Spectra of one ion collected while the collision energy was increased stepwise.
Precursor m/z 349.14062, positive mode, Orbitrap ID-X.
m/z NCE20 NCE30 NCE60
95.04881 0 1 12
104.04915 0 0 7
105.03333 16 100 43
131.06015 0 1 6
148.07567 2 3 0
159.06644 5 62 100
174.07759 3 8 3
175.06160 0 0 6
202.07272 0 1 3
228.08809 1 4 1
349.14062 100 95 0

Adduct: [M+H]+
Formula: C18H16N6O2
Smiles: CC(NC(=O)c1ccccc1)c1nc(-c2ccc3c(c2)nnn3C)no1
